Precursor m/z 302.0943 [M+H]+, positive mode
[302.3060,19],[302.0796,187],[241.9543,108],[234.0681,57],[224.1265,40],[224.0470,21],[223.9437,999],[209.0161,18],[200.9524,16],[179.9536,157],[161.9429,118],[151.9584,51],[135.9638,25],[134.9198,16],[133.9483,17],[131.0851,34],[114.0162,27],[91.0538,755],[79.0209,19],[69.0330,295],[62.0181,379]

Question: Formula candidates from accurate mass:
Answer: C17H16ClNO2 (+0.2 ppm), C12H19ClF3NS (-2.9 ppm), C15H15N3O2S (-4.9 ppm); 20 CHNOPSFCl formulas within 5 ppm
Question: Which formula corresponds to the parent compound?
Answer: C17H16ClNO2
Question: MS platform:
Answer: Orbitrap ID-X
Question: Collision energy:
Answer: NCE 20
